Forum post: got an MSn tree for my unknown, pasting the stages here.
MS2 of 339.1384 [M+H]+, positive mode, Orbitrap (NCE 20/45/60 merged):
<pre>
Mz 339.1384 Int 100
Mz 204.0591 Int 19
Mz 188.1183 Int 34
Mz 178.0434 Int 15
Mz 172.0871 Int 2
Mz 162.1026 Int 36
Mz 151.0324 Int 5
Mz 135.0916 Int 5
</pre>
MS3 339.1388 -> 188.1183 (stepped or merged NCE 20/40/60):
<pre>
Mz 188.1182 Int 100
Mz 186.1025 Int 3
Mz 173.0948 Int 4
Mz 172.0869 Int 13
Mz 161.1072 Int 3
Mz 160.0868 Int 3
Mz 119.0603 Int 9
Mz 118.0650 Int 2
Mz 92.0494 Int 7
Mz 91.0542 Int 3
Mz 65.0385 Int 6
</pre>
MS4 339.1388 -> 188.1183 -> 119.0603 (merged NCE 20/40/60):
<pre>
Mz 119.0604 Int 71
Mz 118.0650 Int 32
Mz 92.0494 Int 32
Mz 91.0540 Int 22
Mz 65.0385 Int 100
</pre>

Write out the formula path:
C17H19N6S+ -(C6H5N3S)-> C11H14N3+ -(C4H7N)-> C7H7N2+
{"formula": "C17H18N6S", "smiles": "c1cc2sc(N3CCN(c4ncnc5c4CCC5)CC3)nc2cn1"}
